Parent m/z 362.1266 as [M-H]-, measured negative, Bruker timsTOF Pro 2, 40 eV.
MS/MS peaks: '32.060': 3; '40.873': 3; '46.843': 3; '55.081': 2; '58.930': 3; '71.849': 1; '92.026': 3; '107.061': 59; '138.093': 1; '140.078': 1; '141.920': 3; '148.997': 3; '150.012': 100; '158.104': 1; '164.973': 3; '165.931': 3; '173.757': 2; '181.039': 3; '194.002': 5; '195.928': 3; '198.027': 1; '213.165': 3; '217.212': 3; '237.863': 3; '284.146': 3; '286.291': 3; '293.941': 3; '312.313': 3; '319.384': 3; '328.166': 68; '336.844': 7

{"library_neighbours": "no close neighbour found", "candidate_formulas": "C15H22FNO8 (+2.6 ppm), C18H22ClN3O3 (-3.0 ppm), C16H18F5N3O (-8.6 ppm), C10H24F2N5O3PS (+9.2 ppm); 86 CHNOPSFCl formulas within 10 ppm", "formula": "C18H22ClN3O3", "fragments": "150.012 C8H5ClN-; 107.061 C6H7N2-", "smiles": "O=C(NCC(=O)N1CCC(N2CCCC2=O)CC1)c1cccc(Cl)c1", "name": "3-chloro-N-{2-oxo-2-[4-(2-oxopyrrolidin-1-yl)piperidin-1-yl]ethyl}benzamide"}
